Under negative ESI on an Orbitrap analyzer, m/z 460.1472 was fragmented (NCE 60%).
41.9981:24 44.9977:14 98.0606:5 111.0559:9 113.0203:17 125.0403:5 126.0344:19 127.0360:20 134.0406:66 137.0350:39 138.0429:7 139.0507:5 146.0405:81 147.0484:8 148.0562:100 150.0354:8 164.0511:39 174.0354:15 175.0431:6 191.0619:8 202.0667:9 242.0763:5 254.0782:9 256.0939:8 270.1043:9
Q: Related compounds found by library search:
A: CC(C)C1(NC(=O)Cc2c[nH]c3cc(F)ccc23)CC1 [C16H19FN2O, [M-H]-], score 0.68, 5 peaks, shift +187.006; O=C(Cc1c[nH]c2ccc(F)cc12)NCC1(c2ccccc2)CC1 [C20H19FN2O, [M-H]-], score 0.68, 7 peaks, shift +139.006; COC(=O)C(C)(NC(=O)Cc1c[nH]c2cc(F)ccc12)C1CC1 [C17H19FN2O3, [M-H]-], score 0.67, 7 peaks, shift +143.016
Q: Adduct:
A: [M+HCOO]-
Q: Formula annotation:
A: C22H20F3N3O2
Q: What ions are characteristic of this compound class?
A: 41.9981 = cyanate
Q: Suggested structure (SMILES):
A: O=C(Cc1c[nH]c2ccc(F)cc12)NC1CCCN(Cc2ccc(F)cc2F)C1=O
